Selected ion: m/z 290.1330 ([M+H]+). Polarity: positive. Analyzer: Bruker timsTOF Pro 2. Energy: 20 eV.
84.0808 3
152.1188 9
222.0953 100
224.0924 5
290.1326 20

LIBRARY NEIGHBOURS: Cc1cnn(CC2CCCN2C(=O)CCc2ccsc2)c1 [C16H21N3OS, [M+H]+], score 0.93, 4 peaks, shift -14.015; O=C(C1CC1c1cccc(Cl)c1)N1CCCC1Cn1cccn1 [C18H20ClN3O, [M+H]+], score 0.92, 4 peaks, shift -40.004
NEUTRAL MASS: 289.1249
FORMULA: C15H19N3OS
FRAGMENTS: 222.0953 C12H16NOS+, 152.1188 C8H14N3+
GROUPS: amide; pyrrolidine; thiophene; pyrazole
SMILES: O=C(CCc1ccsc1)N1CCCC1Cn1cccn1
